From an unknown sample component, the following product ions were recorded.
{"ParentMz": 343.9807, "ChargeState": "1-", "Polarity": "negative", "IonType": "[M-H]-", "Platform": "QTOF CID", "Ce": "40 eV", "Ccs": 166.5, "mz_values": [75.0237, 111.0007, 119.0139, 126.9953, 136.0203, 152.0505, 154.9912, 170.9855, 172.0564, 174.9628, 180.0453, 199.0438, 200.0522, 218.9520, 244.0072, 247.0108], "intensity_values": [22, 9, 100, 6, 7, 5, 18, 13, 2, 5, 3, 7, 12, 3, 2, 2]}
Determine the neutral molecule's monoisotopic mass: 344.9874. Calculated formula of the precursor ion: C13H8ClFNO5S-. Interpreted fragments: 119.0139 C7H3O2-; 111.0007 C6H4Cl-; 75.0237 C6H3-. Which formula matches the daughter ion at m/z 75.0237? C6H3-. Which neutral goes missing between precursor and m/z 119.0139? C6H5ClFNO3S. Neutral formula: C13H9ClFNO5S. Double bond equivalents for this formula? 9. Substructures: carboxylic acid; phenol; aniline nitrogen; sulfonamide; benzene ring; aryl fluoride; aryl chloride. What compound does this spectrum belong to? 3-chloro-4-[(2-fluoro-6-hydroxyphenyl)sulfamoyl]benzoic acid. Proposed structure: O=C(O)c1ccc(S(=O)(=O)Nc2c(O)cccc2F)c(Cl)c1.
